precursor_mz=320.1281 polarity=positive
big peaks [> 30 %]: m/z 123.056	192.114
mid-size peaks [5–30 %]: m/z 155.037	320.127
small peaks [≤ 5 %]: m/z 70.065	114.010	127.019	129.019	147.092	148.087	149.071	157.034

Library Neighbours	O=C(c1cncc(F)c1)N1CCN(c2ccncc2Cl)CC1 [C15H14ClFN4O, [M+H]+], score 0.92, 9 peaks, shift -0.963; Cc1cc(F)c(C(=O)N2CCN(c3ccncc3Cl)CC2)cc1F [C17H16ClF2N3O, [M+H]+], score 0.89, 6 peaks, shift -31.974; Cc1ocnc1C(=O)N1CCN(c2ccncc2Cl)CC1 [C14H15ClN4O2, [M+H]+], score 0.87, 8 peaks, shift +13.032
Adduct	[M+H]+
Neutral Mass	319.1200
Formula	C15H18ClN5O
Fragments	192.114 C10H14N3O+; 155.037 C7H8ClN2+; 123.056 C6H7N2O+; 70.065 C4H8N+
Smiles	Cc1cc(C(=O)N2CCN(c3ccncc3Cl)CC2)n(C)n1
Instrument	Bruker timsTOF Pro 2
Collision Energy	40 eV
Ccs	179.9
